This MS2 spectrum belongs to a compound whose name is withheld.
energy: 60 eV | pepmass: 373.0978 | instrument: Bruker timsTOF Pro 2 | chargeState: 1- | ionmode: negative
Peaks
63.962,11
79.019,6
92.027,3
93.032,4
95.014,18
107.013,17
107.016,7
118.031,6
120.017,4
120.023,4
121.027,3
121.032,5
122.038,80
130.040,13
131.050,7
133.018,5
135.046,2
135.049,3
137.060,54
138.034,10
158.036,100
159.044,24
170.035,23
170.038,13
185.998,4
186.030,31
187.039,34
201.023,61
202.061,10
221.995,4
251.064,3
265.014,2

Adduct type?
[M-H]-
Neutral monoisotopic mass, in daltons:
374.1049
Label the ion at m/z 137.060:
C8H9O2-
Give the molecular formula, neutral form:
C17H18N4O4S
Any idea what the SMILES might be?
COc1ccc(S(=O)(=O)Nc2ccn(Cc3ccccn3)n2)cc1OC
